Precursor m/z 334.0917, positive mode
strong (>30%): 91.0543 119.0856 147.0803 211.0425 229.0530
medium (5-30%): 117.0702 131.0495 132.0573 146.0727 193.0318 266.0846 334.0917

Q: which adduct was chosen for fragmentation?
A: [M+H]+
Q: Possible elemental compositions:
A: C14H17F2NO4S (-0.6 ppm), C11H15F4NO6 (+2.6 ppm), C10H24NO5PS2 (+3.2 ppm); 37 CHNOPSFCl formulas within 5 ppm
Q: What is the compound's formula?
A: C14H17F2NO4S
Q: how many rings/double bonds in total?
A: 6
Q: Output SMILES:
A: CC1(C)Cc2cccc(S(=O)(=O)N3CC(OC(F)F)C3)c2O1
Q: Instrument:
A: Orbitrap ID-X
Q: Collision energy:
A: stepped or merged NCE 20/30/60
